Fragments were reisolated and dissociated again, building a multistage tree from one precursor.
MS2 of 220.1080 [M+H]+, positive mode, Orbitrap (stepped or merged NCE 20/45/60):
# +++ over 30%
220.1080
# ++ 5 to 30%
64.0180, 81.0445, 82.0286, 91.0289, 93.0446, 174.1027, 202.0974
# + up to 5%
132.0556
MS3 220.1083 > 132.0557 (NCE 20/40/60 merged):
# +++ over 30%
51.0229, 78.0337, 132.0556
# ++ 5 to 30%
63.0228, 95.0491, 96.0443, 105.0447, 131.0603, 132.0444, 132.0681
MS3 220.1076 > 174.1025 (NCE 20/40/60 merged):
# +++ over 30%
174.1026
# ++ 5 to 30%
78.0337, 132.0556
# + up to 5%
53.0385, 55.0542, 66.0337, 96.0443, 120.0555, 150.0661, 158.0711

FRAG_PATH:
C11H14N3O2+ -(C4H8O2)-> C7H6N3+
C11H14N3O2+ -(CH2O2)-> C10H12N3+
1. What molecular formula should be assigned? C11H13N3O2
2. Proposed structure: CC(C)Cc1nnc2c(C(=O)O)cccn12
